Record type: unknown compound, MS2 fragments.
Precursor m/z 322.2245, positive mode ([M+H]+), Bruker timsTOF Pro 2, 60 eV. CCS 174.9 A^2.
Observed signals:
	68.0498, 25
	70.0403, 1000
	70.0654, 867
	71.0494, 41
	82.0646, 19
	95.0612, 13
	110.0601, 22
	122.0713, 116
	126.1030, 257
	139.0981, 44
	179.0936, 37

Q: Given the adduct [M+H]+, what is the neutral mass? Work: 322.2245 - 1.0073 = 321.2172 Da.
Entry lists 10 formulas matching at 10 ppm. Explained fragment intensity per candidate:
C16H27N5O2 +2.3 ppm, 100%
C11H25F2N9 -8.9 ppm, 94%
C14H26F3N5 +9.9 ppm, 95%
best_formula=C16H27N5O2 ppm_error=+2.3 rdbe=6
Product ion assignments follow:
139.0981 C6H11N4+, loss of C10H17NO2
126.1030 C6H12N3+, loss of C10H16N2O2
122.0713 C6H8N3+, loss of C10H20N2O2
70.0654 C4H8N+, loss of C12H20N4O2; pyrrolinium (proline/pyrrolidine immonium)
70.0403 C2H4N3+, loss of C14H24N2O2
Bond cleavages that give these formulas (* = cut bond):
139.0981 *N1CCCC1c1nncn1*
126.1030 *c1nncn1CC(C)C
122.0713 *c1nncn1CC(C)C
70.0654 *C1CCCN1*
This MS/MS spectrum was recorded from C(CC)C(=O)NCC(=O)N1CCCC1c1nncn1CC(C)C, which has the formula C16H27N5O2.
